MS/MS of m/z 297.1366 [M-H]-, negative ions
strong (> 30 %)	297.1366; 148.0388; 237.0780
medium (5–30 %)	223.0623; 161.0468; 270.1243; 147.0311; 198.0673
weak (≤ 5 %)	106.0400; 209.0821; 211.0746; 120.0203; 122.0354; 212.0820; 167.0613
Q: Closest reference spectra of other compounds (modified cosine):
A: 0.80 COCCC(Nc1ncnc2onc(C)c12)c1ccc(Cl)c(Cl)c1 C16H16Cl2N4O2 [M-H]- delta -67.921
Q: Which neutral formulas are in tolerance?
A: C13H19FN4O3 (-0.8 ppm), C16H18N4O2 (+3.0 ppm), C15H23ClN2O2 (-3.1 ppm), C11H18F4N4O (+7.4 ppm), C15H22O6 (+7.5 ppm); 29 CHNOPSFCl formulas within 10 ppm
Q: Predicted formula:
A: C16H18N4O2
Q: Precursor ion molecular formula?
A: C16H17N4O2-
Q: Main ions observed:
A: 237.0780 C13H9N4O-; 223.0623 C12H7N4O-; 209.0821 C12H9N4-; 161.0468 C7H5N4O-; 147.0311 C6H3N4O-; 106.0400 C5H4N3-
Q: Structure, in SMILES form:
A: Cc1noc2ncnc(NC(CCCO)c3ccccc3)c12
Q: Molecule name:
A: 4-({3-methyl-[1,2]oxazolo[5,4-d]pyrimidin-4-yl}amino)-4-phenylbutan-1-ol
Q: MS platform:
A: Bruker timsTOF Pro 2
Q: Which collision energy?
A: 20/40/60 eV combined
Q: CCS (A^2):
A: 169.7
